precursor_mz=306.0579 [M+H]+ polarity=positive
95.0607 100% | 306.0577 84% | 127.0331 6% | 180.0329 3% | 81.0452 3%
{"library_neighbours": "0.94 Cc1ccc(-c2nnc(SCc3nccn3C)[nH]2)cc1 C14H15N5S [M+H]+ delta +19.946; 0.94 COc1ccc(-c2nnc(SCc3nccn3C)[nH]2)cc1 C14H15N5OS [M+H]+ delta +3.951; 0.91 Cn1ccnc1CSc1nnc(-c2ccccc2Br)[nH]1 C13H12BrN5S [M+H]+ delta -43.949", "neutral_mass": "305.0502", "candidate_formulas": "C13H12ClN5S (+1.4 ppm), C8H17FNO6PS (+2.6 ppm), C7H13F2N3O6S (+4.3 ppm), C12H16ClNO4S (+5.8 ppm), C10H7F4N5O2 (-9.7 ppm); 64 CHNOPSFCl formulas within 10 ppm", "formula": "C13H12ClN5S", "fragments": "127.0331 C5H7N2S+; 95.0607 C5H7N2+", "smiles": "Cn1ccnc1CSc1nnc(-c2ccc(Cl)cc2)[nH]1", "instrument": "Bruker timsTOF Pro 2", "collision_energy": "stepped 20/40/60 eV", "ccs": "169.9"}
